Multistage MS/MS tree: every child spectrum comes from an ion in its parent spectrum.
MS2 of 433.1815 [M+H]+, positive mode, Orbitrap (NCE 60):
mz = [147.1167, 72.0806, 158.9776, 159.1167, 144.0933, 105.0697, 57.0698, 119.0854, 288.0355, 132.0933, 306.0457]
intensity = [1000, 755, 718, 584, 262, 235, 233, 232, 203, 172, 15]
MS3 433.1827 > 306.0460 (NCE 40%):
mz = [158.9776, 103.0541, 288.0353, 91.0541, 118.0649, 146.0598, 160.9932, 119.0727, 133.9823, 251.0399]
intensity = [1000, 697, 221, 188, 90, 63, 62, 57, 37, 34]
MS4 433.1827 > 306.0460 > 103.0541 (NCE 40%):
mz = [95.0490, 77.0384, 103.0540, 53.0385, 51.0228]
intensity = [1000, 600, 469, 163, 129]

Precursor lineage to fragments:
C22H30ClN4OS+ -(C8H17N)-> C14H13ClN3OS+
FORMULA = C22H29ClN4OS
SMILES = O=C(NCC(c1ccc(C(C)(C)C)cc1)N1CCCC1)c1nc(SC)ncc1Cl
